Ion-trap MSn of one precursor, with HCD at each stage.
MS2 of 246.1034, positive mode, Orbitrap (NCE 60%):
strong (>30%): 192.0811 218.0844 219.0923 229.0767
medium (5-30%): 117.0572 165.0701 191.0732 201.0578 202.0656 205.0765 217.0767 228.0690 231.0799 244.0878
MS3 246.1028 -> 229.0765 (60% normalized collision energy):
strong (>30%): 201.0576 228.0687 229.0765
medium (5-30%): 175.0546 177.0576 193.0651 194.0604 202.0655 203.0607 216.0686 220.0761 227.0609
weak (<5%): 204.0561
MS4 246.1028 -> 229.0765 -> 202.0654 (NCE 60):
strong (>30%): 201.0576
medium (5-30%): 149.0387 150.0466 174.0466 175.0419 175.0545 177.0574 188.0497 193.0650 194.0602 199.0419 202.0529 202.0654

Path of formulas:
C16H12N3+ -(H3N)-> C16H9N2+ -(CHN)-> C15H8N+
1. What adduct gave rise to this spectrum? [M+H]+
2. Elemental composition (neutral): C16H11N3
3. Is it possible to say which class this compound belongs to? Indoles and derivatives / Indoles
4. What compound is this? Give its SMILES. c1cccc2[nH]cc(C(C#N)=Cc3cccnc3)c12
5. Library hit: Paprotrain
